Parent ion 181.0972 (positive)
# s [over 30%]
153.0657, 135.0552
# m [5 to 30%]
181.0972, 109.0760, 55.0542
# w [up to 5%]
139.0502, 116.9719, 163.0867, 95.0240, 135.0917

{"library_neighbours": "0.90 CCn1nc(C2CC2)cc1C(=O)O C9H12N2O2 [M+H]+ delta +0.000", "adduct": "[M+H]+", "candidate_formulas": "C9H12N2O2 (+0.3 ppm)", "formula": "C9H12N2O2", "precursor_ion": "C9H13N2O2+", "name": "3-cyclobutyl-1-methyl-1H-pyrazole-4-carboxylic acid", "smiles": "OC(=O)c1cn(C)nc1C1CCC1", "instrument": "Orbitrap ID-X", "collision_energy": "NCE 30%"}
